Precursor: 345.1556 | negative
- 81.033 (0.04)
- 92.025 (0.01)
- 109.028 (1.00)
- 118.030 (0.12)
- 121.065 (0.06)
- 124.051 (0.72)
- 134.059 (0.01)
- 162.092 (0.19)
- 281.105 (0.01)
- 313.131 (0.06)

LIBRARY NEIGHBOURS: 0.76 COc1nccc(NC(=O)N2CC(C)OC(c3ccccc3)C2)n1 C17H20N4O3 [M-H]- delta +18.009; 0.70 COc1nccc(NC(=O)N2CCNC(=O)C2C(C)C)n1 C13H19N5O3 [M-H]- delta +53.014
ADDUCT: [M-H]-
CANDIDATE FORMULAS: C18H23FN4S (+0.4 ppm), C17H22N4O4 (-3.5 ppm), C15H29F3OS2 (+4.9 ppm), C14H29ClF2N2OS (-8.2 ppm); 53 CHNOPSFCl formulas within 10 ppm
FORMULA: C17H22N4O4
FRAGMENTS: 313.131 C16H17N4O3-; 162.092 C10H12NO-; 124.051 C5H6N3O-; 121.065 C8H9O-
SMILES: CCOc1ccc(C(COC)NC(=O)Nc2cncnc2OC)cc1
NAME: 3-[1-(4-ethoxyphenyl)-2-methoxyethyl]-1-(4-methoxypyrimidin-5-yl)urea
INSTRUMENT: Bruker timsTOF Pro 2
COLLISION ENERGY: stepped 20/40/60 eV
CCS: 202.4
